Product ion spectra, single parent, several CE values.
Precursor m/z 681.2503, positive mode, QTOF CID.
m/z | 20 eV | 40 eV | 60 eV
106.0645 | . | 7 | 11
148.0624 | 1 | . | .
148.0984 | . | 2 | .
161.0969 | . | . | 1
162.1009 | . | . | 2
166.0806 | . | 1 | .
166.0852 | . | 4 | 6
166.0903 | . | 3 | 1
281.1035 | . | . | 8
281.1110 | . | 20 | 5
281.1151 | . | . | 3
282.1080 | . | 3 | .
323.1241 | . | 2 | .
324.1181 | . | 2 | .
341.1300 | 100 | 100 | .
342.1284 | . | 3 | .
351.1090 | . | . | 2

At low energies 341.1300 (C19H18FN2O3+) dominates the spectrum; 106.0645 (C7H8N+) does so at high energies.
1. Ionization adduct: [2M+H]+
2. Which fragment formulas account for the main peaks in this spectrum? 341.1300 C19H18FN2O3+; 106.0645 C7H8N+
3. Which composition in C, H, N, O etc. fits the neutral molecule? C19H17FN2O3
4. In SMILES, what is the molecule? c1(NC(=O)Cc2c[nH]c3ccc(F)cc23)ccc(CCC(=O)O)cc1
